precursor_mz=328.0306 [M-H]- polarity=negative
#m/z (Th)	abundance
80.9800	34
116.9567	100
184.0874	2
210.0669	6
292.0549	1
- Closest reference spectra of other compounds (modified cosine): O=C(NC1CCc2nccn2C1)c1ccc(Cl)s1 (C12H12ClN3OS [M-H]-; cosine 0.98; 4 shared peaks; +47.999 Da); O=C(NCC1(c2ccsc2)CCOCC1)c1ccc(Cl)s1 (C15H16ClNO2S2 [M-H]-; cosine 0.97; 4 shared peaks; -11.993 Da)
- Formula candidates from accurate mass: C13H10ClF2N3O3 (0.0 ppm), C7H11F4NO9 (+2.7 ppm), C16H12ClN3OS (-3.3 ppm), C7H14F3NO8S (-4.1 ppm); 44 CHNOPSFCl formulas within 5 ppm
- Top-ranked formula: C16H12ClN3OS
- Output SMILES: Cc1ccc(-c2ncc(NC(=O)c3ccc(Cl)s3)cn2)cc1
- Record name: 5-chloro-N-[2-(4-methylphenyl)pyrimidin-5-yl]thiophene-2-carboxamide
- Instrument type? Orbitrap ID-X
- Collision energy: NCE 45
